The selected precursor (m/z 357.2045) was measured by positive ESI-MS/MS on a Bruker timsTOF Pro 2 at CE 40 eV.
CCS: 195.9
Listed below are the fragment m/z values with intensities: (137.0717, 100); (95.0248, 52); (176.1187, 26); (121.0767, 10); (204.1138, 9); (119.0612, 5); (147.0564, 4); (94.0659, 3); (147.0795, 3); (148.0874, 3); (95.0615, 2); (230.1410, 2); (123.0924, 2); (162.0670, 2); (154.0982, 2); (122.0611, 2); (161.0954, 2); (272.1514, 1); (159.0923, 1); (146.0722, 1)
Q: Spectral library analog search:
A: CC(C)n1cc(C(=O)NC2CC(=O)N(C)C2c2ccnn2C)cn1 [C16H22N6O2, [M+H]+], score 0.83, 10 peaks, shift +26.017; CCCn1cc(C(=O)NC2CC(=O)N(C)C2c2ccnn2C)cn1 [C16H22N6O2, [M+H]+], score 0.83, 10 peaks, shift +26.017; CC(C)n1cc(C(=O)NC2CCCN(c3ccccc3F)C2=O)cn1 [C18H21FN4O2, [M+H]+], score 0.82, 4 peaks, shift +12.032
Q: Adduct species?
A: [M+H]+
Q: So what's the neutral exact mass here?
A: 356.1961
Q: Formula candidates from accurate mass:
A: C14H32N2O6S (-2.5 ppm), C18H24N6O2 (+3.2 ppm), C19H29FO5 (-7.5 ppm); 48 CHNOPSFCl formulas within 10 ppm
Q: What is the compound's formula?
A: C18H24N6O2
Q: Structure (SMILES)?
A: CCCn1cc(C(=O)NC2CC(=O)N(C3CC3)C2c2ccnn2C)cn1
